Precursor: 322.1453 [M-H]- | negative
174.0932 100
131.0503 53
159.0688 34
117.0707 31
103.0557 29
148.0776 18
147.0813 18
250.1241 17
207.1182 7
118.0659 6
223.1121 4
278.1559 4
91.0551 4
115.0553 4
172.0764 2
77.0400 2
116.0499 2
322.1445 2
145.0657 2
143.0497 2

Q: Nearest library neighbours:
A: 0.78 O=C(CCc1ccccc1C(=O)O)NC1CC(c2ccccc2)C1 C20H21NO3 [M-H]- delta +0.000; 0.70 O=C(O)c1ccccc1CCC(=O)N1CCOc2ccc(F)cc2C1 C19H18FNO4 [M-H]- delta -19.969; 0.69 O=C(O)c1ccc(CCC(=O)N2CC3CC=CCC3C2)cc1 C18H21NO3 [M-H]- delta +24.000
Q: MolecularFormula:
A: C20H21NO3
Q: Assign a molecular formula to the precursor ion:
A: C20H20NO3-
Q: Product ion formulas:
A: 174.0932 C11H12NO-, 159.0688 C10H9NO-, 131.0503 C9H7O-, 117.0707 C9H9-, 103.0557 C8H7-
Q: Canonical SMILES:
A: O=C(O)c1ccc(CCC(=O)N2CCC(c3ccccc3)C2)cc1
Q: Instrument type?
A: Bruker timsTOF Pro 2
Q: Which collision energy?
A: 40 eV
Q: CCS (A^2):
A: 179.0
